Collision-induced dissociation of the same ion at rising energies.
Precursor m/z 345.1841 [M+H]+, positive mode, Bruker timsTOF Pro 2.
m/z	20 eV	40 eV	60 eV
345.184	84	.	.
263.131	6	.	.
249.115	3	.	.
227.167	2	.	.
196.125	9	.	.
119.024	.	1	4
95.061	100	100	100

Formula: C17H21FN6O
Smiles: CN(CC1CC(F)CN1Cc1ccnn1C)C(=O)c1c[nH]c(C#N)c1
